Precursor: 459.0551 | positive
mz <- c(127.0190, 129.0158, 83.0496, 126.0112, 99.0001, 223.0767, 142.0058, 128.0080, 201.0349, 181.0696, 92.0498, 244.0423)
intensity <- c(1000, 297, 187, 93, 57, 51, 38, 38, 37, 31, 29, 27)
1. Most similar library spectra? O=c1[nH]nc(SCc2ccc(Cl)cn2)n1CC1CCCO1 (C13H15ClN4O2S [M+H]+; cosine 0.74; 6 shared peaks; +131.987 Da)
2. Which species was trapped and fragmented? [M+H]+
3. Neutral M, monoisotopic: 458.0470
4. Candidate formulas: C16H14F4O11 (+1.3 ppm), C19H20Cl2N2O5S (+1.8 ppm), C12H14Cl2F6N6O2 (+4.1 ppm), C13H12F2N10O3S2 (-5.5 ppm); 436 CHNOPSFCl formulas within 10 ppm
5. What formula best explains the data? C19H20Cl2N2O5S
6. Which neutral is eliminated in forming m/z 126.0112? C13H16ClNO5S
7. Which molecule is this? 4-({4-chloro-3-[(3-chlorophenyl)sulfamoyl]phenyl}carbamoyl)-3,3-dimethylbutanoic acid
8. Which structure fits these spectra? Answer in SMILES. CC(C)(CC(=O)O)CC(=O)Nc1ccc(Cl)c(S(=O)(=O)Nc2cccc(Cl)c2)c1
9. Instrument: Bruker timsTOF Pro 2
10. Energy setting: 60 eV
11. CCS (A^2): 200.7
